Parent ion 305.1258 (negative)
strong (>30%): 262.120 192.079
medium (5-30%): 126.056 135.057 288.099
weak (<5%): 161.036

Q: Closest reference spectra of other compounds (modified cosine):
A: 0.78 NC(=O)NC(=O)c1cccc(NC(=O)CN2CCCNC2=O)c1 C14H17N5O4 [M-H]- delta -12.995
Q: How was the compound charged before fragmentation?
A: [M-H]-
Q: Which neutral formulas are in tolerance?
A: C14H18N4O4 (+0.9 ppm), C12H23FN4S2 (-5.7 ppm), C14H21ClF2N2O (+6.6 ppm), C14H18F4N2O (-8.0 ppm); 28 CHNOPSFCl formulas within 10 ppm
Q: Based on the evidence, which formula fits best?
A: C14H18N4O4
Q: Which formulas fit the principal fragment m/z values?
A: 262.120 C13H16N3O3-, 192.079 C9H10N3O2-, 126.056 C6H8NO2-
Q: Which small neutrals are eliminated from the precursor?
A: CHNO (isocyanic acid) to 262.120
Q: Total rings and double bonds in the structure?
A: 8
Q: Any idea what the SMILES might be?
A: CCCC(=O)NCC(=O)Nc1cccc(C(=O)NC(N)=O)c1
Q: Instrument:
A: Bruker timsTOF Pro 2
Q: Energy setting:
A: 20 eV
Q: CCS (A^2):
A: 179.1
